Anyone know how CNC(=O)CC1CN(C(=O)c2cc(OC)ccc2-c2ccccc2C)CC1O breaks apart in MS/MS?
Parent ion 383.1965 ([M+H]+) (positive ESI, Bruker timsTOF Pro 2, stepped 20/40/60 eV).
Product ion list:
big peaks (>30%) | 225.0921 [C15H13O2+]
mid-size peaks (5-30%) | 182.0733 [C13H10O+]	197.0971 [C14H13O+]	383.1974 [C22H27N2O4+]	165.0707 [C13H9+]	141.1031 [C7H13N2O+]	210.0684 [C14H10O2+]	154.0783 [C12H10+]	166.0782 [C13H10+]	181.0655 [C13H9O+]	153.0705 [C12H9+]
small peaks (<5%) | 167.0856 [C13H11+]	195.0450	152.0627 [C12H8+]
Collision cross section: 188.8
